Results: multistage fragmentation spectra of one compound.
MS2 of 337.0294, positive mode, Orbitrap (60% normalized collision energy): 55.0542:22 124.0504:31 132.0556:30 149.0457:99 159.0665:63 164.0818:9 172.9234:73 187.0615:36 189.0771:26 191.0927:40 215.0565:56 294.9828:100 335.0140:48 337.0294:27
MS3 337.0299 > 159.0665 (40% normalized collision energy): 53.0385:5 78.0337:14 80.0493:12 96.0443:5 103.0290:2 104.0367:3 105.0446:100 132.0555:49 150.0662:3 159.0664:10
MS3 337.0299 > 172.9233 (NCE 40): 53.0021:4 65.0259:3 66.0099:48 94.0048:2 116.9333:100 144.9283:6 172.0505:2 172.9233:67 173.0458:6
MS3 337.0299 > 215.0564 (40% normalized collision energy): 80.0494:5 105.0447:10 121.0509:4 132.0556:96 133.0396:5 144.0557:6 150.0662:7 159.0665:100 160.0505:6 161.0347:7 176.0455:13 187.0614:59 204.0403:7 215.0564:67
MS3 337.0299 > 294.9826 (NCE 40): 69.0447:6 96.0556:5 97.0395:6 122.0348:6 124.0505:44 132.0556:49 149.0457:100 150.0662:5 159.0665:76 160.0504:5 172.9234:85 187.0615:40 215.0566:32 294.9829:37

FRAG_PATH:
C13H14BrN4O2+ -(C5H7BrO2)-> C8H7N4+
C13H14BrN4O2+ -(C8H12N4)-> C5H2BrO2+
C13H14BrN4O2+ -(C3H7Br)-> C10H7N4O2+
C13H14BrN4O2+ -(C3H6)-> C10H8BrN4O2+
{"adduct": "[M+H]+", "formula": "C13H13BrN4O2", "smiles": "C1CCCN1c1ncc(NC(=O)c2ccc(Br)o2)cn1"}
